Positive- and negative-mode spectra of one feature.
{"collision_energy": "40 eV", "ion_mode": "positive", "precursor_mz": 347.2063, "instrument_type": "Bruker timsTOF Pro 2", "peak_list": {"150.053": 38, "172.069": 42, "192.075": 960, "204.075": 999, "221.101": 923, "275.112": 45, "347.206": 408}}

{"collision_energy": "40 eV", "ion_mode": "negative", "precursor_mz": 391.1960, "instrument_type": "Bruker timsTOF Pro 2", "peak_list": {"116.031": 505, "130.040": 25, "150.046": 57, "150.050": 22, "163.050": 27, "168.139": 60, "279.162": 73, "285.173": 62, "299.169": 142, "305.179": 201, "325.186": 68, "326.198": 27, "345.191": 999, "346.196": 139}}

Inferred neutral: 346.1990 from 347.2063 as [M+H]+; 346.1978 from 391.1960 as [M+HCOO]-
{"formula": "C16H25F3N4O", "fragments": "from the [M+HCOO]- precursor, 345.191 C16H24F3N4O-, 299.169 C14H21F2N4O-, 285.173 C16H21N4O-, 279.162 C14H20FN4O-, 150.046 C7H5FN3-", "smiles": "CCCC(CCC)C(=O)NCc1nnc2n1CCC(C(F)(F)F)C2"}
